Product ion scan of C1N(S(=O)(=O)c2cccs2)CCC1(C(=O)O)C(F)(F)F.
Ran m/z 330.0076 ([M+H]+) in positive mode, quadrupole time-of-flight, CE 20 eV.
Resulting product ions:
146.0423; 10 | 146.9577; 42 | 166.0483; 22 (C6H7F3NO+) | 182.0437; 2 | 232.0408; 100
266.0459; 3 | 311.9979; 32 (C10H9F3NO3S2+) | 330.0088; 20 (C10H11F3NO4S2+)
Ion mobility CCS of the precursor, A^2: 157.7
